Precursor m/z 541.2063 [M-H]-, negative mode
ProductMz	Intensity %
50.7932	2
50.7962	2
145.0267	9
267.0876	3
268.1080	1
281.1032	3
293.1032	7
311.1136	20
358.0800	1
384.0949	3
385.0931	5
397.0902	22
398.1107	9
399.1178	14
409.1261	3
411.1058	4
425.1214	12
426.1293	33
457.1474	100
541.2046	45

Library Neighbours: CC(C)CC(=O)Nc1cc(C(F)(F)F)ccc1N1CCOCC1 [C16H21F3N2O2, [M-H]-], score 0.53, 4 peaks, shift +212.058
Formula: C28H29F3N4O4
Class: Organoheterocyclic compounds > Pyridines and derivatives > Bipyridines and oligopyridines
Smiles: Cc1ncc(NC(=O)c2cccc(C(F)(F)F)c2)cc1-c1cnc(OC2CCOCC2)c(N2CCOCC2)c1
Instrument: Orbitrap ID-X
Collision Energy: NCE 45
